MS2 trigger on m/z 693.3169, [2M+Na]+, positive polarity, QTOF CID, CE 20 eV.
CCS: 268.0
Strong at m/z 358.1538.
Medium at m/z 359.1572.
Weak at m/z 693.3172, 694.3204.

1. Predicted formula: C20H21N3O2
2. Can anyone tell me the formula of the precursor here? C40H42N6NaO4+
